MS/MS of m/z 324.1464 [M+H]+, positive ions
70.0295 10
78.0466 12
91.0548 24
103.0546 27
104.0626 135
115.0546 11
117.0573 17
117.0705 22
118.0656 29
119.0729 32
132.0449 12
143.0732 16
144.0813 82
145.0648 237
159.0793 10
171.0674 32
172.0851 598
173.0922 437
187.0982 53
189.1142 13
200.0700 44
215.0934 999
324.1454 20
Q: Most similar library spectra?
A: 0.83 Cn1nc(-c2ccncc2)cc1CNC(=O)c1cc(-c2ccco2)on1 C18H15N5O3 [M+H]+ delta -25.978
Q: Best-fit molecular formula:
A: C17H17N5O2
Q: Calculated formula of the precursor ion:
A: C17H18N5O2+
Q: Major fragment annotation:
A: 215.0934 C11H11N4O+; 200.0700 C12H10NO2+; 187.0982 C10H11N4+; 171.0674 C9H7N4+; 119.0729 C8H9N+; 104.0626 C8H8+
Q: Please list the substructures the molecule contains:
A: amide, benzene ring
Q: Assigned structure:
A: CC(NC(=O)c1cc(C2CC2)on1)c1ccc(-n2ccnn2)cc1
Q: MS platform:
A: Bruker timsTOF Pro 2
Q: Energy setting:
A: 40 eV
Q: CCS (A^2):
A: 192.9
